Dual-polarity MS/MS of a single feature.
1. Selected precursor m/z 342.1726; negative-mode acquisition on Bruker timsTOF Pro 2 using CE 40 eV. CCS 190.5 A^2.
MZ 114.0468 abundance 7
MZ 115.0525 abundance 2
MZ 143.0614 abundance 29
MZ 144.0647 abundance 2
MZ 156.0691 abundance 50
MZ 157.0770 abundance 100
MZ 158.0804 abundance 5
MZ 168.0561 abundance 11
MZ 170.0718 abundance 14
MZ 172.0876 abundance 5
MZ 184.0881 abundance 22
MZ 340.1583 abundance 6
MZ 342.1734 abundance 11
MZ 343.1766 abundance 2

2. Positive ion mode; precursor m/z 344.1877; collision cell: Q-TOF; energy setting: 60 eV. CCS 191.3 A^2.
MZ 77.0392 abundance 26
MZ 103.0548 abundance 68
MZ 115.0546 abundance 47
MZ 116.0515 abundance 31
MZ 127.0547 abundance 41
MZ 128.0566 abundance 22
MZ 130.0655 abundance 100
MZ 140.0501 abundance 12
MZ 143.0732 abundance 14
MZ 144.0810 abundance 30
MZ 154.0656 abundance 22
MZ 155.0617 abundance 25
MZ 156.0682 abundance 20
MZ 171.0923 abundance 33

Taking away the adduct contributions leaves 343.1799 from 342.1726 as [M-H]-, 343.1804 from 344.1877 as [M+H]+.
Question: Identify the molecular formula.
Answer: C21H21N5
Question: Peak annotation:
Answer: from the [M-H]- precursor, 184.0881 C11H10N3-; 170.0718 C10H8N3-; 157.0770 C10H9N2-; 156.0691 C10H8N2-; 143.0614 C9H7N2-
Question: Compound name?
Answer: [(1-methyl-3-phenyl-1H-pyrazol-4-yl)methyl][(5-phenyl-1H-pyrazol-3-yl)methyl]amine
Question: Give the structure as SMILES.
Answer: Cn1cc(CNCc2cc(-c3ccccc3)[nH]n2)c(-c2ccccc2)n1
